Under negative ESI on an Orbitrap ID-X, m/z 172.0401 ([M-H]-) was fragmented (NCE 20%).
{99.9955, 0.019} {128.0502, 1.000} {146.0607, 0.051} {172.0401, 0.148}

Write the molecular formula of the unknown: C10H7NO2. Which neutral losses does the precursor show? CO2 (carbon dioxide) to 128.0502. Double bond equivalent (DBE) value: 8. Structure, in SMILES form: O=C(O)c1cccc2cnccc12. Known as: Isoquinoline-5-carboxylic acid.
